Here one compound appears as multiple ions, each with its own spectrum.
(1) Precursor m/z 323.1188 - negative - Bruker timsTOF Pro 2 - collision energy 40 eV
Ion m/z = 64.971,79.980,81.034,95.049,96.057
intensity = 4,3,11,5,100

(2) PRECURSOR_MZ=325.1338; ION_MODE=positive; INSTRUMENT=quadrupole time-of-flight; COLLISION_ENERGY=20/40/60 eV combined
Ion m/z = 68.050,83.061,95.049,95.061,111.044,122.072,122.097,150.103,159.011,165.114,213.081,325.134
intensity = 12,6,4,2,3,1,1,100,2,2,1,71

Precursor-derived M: 324.1261 from 323.1188 as [M-H]-, 324.1265 from 325.1338 as [M+H]+.
formula: C14H20N4O3S
fragments: from the [M+H]+ precursor, 150.103 C8H12N3+; 95.049 C6H7O+; 68.050 C4H6N+
smiles: CCc1nc2n(n1)CCCC2NS(=O)(=O)c1cc(C)oc1C
